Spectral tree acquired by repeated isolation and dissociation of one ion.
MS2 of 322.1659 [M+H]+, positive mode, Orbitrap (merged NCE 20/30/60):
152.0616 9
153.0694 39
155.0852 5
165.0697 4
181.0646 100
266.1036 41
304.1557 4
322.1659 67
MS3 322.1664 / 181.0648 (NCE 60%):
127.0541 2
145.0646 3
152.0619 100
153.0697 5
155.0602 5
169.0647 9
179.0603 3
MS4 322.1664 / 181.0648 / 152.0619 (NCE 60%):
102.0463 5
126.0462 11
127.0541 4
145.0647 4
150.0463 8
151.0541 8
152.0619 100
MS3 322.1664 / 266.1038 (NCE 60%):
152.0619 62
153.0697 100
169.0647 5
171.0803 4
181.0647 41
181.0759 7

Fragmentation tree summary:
C18H20N5O+, minus C5H11N5 gives C13H9O+, minus CHO gives C12H8+
C18H20N5O+, minus C4H8 gives C14H12N5O+
Neutral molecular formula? C18H19N5O
Any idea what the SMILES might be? CCCCn1nnc(NC(=O)c2ccc(-c3ccccc3)cc2)n1
Structure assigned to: N-(2-butyl-2H-tetraazol-5-yl)[1,1'-biphenyl]-4-carboxamide
